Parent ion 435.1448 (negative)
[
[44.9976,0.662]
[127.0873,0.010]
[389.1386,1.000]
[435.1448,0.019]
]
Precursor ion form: [M+HCOO]-
Possible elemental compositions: C19H23ClN4O3 (+1.9 ppm), C17H27F5S2 (-2.1 ppm), C14H28FO9P (+2.8 ppm), C15H31ClO7S (-3.3 ppm), C15H21F3N6OS (+4.2 ppm); 64 CHNOPSFCl formulas within 5 ppm
Which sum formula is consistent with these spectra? C19H23ClN4O3
Which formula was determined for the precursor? C20H24ClN4O5-
Functional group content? amide; benzene ring; piperidine; aryl chloride
Structure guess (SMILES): CN(CC(=O)NC1CC1)C(=O)C1CCN(c2noc3ccc(Cl)cc23)CC1
Which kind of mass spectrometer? Orbitrap ID-X
CE: NCE 15%
